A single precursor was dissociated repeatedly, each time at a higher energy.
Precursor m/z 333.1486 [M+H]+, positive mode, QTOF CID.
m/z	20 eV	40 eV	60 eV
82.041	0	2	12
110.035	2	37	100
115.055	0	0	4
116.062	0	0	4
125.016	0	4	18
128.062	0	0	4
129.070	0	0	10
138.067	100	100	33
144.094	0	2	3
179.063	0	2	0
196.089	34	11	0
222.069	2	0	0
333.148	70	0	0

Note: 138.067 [C6H8N3O+] is the top peak at low CE, replaced by 110.035 [C4H4N3O+] once the energy is high.
1. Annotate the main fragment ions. 196.089 C11H15ClN+; 138.067 C6H8N3O+; 125.016 C7H6Cl+; 110.035 C4H4N3O+; 82.041 C3H4N3+
2. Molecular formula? C17H21ClN4O
3. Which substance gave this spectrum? 4-(4-chlorophenyl)-N-(1-ethyl-1H-pyrazol-4-yl)piperidine-1-carboxamide
4. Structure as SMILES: CCn1cc(NC(=O)N2CCC(c3ccc(Cl)cc3)CC2)cn1
